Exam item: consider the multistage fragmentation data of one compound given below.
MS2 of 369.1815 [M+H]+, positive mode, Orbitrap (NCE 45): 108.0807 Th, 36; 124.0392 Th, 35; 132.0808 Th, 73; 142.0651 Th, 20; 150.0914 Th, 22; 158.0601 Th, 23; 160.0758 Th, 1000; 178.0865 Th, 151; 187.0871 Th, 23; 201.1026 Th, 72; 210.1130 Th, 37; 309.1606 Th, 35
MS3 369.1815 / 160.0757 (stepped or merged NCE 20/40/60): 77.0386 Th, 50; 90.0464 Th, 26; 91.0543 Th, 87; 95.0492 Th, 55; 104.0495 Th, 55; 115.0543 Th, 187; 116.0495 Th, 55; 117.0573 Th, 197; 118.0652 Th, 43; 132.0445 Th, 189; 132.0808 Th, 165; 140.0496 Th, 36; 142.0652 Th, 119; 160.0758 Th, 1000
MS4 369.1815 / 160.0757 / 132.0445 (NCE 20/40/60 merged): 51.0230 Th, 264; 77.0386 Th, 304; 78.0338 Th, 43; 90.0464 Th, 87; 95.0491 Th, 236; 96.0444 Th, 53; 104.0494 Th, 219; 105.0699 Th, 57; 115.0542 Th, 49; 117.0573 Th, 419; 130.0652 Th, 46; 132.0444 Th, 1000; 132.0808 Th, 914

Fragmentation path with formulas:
C21H25N2O4+, minus C11H15NO3 gives C10H10NO+, minus C2H4 gives C8H6NO+
- Elemental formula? C21H24N2O4
- Ontology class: Organoheterocyclic compounds / Indolizidines
- Can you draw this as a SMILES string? COC(=O)C1=COC(C)C2CN3CCC4(C(=O)Nc5ccccc54)C3CC12
- State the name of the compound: Mitraphylline
